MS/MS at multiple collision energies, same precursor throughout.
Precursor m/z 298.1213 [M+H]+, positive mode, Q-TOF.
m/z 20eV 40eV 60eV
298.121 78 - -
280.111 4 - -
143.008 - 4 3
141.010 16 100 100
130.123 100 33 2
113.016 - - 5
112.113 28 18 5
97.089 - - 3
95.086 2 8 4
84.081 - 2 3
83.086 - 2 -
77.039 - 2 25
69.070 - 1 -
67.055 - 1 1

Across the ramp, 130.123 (C7H16NO+) is the base peak at the low end and 141.010 (C7H6ClO+) at the high end.
Formula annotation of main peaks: 141.010 C7H6ClO+; 130.123 C7H16NO+; 112.113 C7H14N+; 77.039 C6H5+. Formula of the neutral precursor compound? C15H20ClNO3. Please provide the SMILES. CC1CCCN(C(=O)Cc2ccc(O)cc2Cl)C1CO.
